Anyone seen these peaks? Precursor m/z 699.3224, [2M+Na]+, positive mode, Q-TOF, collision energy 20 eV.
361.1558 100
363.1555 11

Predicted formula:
C17H26N2O3S
Determine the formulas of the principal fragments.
361.1558 C17H26N2NaO3S+
